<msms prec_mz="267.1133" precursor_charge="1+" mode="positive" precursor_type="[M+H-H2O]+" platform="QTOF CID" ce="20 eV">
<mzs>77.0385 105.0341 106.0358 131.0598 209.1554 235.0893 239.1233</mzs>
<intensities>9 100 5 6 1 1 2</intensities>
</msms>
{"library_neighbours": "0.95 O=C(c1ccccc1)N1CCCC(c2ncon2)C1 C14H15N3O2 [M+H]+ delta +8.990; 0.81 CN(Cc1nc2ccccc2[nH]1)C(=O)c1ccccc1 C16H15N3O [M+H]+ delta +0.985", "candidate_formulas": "C16H16N2O3 (+1.7 ppm), C13H17FN2O4 (-2.3 ppm), C15H21ClO3 (-4.7 ppm); 31 CHNOPSFCl formulas within 10 ppm", "formula": "C16H16N2O3", "fragments": "131.0598 C8H7N2+, 105.0341 C7H5O+, 77.0385 C6H5+", "diagnostic_ions": "105.0341 = benzoyl, 77.0385 = phenyl", "smiles": "COCC(=O)Nc1ccccc1NC(=O)c1ccccc1"}
